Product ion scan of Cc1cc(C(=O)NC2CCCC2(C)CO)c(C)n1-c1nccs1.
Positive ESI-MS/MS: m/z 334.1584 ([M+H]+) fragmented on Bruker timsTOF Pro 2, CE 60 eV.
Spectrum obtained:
productMz = 125.018 | int = 0.16
productMz = 133.077 | int = 0.32
productMz = 136.023 | int = 0.26
productMz = 150.038 | int = 0.37
productMz = 162.025 | int = 0.15
productMz = 177.049 | int = 0.70
productMz = 205.044 | int = 1.00
Collision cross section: 182.4
